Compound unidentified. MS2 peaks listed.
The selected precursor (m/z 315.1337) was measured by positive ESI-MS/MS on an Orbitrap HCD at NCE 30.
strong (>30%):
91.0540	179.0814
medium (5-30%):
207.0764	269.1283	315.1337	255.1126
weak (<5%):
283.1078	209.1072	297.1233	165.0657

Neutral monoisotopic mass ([M+H]+): 315.1337 - 1.0073 = 314.1264 Da
Candidates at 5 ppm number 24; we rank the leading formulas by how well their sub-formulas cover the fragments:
C17H18N2O4 -0.7 ppm, 100%
C11H19N6O3P +2.5 ppm, 89%
C10H15FN8O3 +4.2 ppm, 89%
C12H19ClN6O2 +2.0 ppm, 88%
C14H19FN2O5 -4.4 ppm, 84%
Top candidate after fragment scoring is C17H18N2O4 at -0.7 ppm with RDBE 10.
Annotated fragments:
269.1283 C16H17N2O2+, loss of formic acid (or H2O + CO) (CH2O2)
255.1126 C15H15N2O2+, loss of acetic acid (C2H4O2)
207.0764 C10H11N2O3+, loss of C7H8O
179.0814 C9H11N2O2+, loss of C8H8O2
91.0540 C7H7+, loss of C10H12N2O4; benzyl/tropylium
Structure: COC(=O)C(=Cc1cnc(C)n1Cc1ccccc1)CC(=O)O (C17H18N2O4).
